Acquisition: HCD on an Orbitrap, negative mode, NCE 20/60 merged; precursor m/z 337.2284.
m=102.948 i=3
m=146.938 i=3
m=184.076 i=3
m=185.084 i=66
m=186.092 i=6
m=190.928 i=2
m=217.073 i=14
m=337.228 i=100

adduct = [M-H]-
candidate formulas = C22H30N2O (-0.4 ppm), C17H30F4N2 (+3.4 ppm), C15H27FN8 (+4.2 ppm); 7 CHNOPSFCl formulas within 5 ppm
formula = C22H30N2O
precursor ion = C22H29N2O-
fragments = 186.092 C12H12NO-, 185.084 C12H11NO-, 184.076 C12H10NO-
class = Quinolines and derivatives
smiles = Cc1[nH]c2c(C)cccc2c(=O)c1CN1CC2(C)CC1CC(C)(C)C2
